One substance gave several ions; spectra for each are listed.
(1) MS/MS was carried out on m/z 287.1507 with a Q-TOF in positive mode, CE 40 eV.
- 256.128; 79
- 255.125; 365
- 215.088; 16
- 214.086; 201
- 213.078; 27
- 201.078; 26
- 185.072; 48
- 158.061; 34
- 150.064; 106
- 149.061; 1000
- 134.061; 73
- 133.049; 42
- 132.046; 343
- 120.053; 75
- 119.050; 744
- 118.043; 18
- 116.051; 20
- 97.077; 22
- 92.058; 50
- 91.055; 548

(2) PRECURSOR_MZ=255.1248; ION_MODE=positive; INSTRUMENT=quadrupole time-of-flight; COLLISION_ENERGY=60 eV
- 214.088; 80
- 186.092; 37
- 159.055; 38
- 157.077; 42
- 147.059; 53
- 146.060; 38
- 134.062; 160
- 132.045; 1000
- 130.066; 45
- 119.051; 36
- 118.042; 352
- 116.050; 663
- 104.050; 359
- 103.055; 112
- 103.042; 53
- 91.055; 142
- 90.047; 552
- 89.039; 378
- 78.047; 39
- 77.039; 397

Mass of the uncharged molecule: 286.1434 from 287.1507 as [M+H]+; 286.1437 from 255.1248 as [M+H-CH3OH]+.
- What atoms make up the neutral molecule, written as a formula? C15H18N4O2
- Can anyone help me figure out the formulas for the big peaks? from the [M+H]+ precursor, 255.125 C14H15N4O+, 149.061 C9H9O2+, 132.046 C8H6NO+, 119.050 C8H7O+, 91.055 C7H7+
- SMILES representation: COCc1ccccc1C(=O)Nc1nnc2n1CCCC2
